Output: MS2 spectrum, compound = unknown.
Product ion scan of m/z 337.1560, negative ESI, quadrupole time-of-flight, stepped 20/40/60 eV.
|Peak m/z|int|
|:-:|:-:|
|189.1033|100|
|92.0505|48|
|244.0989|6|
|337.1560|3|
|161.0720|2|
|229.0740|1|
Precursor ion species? [M-H]-
Which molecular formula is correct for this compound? C20H22N2O3
Structure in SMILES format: COc1cccc(CC(=O)N2CCCC2C(=O)Nc2ccccc2)c1
Molecule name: 1-[2-(3-methoxyphenyl)acetyl]-N-phenylpyrrolidine-2-carboxamide
